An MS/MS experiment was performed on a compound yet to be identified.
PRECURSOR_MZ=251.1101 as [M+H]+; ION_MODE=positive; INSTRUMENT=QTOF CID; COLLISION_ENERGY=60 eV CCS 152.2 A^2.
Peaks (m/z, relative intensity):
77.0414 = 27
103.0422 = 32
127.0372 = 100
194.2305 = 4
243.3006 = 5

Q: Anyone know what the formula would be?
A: C12H12F2N4
Q: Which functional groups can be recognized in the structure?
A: secondary amine; benzene ring; aryl fluoride
Q: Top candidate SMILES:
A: Fc1cccc(Cc2nnc3n2CCNC3)c1F
Q: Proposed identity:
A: 3-[(2,3-difluorophenyl)methyl]-5H,6H,7H,8H-[1,2,4]triazolo[4,3-a]pyrazine
